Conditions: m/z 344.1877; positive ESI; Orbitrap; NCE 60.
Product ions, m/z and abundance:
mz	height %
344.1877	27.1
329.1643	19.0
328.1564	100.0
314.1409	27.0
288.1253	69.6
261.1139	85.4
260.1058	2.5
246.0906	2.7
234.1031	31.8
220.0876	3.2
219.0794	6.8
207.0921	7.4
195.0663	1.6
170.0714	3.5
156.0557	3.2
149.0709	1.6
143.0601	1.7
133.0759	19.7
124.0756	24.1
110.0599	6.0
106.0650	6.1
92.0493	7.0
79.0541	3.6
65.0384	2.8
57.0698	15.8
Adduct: [M+H]+
Formula: C21H21N5
Class: Organoheterocyclic compounds > Diazanaphthalenes > Benzodiazines
Smiles: Cc1cccc(-c2[nH]c(C(C)(C)C)nc2-c2ccc3nccnc3c2)n1
